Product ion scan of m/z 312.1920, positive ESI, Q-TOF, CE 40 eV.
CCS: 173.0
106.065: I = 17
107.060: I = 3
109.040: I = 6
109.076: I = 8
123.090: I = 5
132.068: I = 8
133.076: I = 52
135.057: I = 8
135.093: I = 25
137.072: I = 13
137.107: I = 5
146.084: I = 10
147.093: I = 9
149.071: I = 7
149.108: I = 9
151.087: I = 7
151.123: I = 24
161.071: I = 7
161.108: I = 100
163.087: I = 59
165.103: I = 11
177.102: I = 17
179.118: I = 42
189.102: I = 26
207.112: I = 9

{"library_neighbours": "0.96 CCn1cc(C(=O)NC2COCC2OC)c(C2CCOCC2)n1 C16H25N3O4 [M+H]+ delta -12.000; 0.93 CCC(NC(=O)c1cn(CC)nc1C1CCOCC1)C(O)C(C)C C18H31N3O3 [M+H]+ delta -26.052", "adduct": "[M+H]+", "formula": "C15H25N3O4", "precursor_ion": "C15H26N3O4+", "fragments": "189.102 C11H13N2O+, 179.118 C10H15N2O+, 163.087 C9H11N2O+, 161.108 C10H13N2+, 151.123 C9H15N2+, 135.093 C8H11N2+, 133.076 C8H9N2+, 106.065 C7H8N+", "smiles": "CCn1cc(C(=O)N(C)CC(O)CO)c(C2CCOCC2)n1"}
